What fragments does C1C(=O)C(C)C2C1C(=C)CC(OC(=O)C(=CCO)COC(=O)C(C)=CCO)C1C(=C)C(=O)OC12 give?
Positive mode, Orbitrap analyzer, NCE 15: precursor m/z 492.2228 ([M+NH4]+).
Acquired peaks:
strong (>30%): 245.1174 [C15H17O3+] 359.1489 [C20H23O6+] 457.1855 [C25H29O8+]
medium (5-30%): 99.0440 [C5H7O2+] 115.0390 [C5H7O3+] 147.0441 [C9H7O2+] 195.0654 [C10H11O4+] 213.0764 [C10H13O5+] 227.1068 [C15H15O2+] 263.1281 [C15H19O4+] 439.1750 [C25H27O7+] 475.1963 [C25H31O9+]
weak (<5%): 81.0334 [C5H5O+] 149.0961 [C10H13O+] 199.1124 [C14H15O+] 217.1228 [C14H17O2+]
